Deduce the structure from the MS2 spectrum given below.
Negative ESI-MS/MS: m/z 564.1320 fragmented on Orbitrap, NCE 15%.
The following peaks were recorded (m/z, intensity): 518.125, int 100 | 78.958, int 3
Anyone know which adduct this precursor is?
[M+HCOO]-
Theoretical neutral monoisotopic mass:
519.1344
Molecular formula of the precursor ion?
C24H33Cl2NO8P-
Q: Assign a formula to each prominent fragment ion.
518.125 C23H31Cl2NO6P-
Fragment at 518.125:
C23H31Cl2NO6P-
Characteristic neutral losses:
CH2O2 (formic acid from the adduct) to 518.125
Proposed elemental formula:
C23H32Cl2NO6P
Unsaturation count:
8
Which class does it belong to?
Steroids and steroid derivatives / Estrane steroids
Substructures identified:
phosphate, carbamate, benzene ring, steroid-type tetracycle
Structure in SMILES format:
CC12CCC3c4ccc(OC(=O)N(CCCl)CCCl)cc4CCC3C1CCC2OP(=O)(O)O
Give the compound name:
Estramustine phosphate
